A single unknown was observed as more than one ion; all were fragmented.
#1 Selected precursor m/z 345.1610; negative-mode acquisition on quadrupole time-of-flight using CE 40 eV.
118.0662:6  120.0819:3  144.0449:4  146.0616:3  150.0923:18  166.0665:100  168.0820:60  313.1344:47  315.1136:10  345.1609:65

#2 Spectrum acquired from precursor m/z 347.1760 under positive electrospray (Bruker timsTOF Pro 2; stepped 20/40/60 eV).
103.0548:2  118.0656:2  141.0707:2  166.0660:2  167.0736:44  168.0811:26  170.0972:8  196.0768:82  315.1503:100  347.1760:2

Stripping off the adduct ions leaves 346.1683 from 345.1610 as [M-H]-, 346.1687 from 347.1760 as [M+H]+.
1. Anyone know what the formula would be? C22H22N2O2
2. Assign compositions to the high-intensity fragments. from the [M-H]- precursor, 315.1136 C20H15N2O2-; 313.1344 C21H17N2O-; 168.0820 C12H10N-; 166.0665 C12H8N-; 150.0923 C9H12NO-
3. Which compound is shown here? N-[3-(1-methoxyethyl)phenyl]-2-methyl-3-(pyridin-2-yl)benzamide
4. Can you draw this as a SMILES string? COC(C)c1cccc(NC(=O)c2cccc(-c3ccccn3)c2C)c1
